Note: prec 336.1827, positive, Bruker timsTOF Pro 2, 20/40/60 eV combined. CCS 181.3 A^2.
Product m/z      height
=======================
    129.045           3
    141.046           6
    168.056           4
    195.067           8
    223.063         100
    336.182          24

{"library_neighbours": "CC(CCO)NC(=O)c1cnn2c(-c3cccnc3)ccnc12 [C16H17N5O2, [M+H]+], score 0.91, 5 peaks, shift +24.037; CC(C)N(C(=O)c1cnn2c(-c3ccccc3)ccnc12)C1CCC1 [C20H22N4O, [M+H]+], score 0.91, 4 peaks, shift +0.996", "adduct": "[M+H]+", "formula": "C19H21N5O", "smiles": "CC1CCCN(C(=O)c2cnn3c(-c4cccnc4)ccnc23)CC1"}
